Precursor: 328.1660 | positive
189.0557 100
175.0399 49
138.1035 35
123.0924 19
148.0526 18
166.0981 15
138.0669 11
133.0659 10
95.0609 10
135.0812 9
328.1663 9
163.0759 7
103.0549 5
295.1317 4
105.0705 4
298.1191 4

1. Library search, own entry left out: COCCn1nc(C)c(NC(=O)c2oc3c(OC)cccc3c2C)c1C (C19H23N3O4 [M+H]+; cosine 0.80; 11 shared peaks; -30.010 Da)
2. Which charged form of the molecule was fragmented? [M+H]+
3. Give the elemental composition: C18H21N3O3
4. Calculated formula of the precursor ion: C18H22N3O3+
5. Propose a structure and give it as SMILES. CCn1nc(C)c(NC(=O)c2oc3c(OC)cccc3c2C)c1C
6. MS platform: Bruker timsTOF Pro 2
7. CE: 40 eV
8. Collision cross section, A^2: 187.8
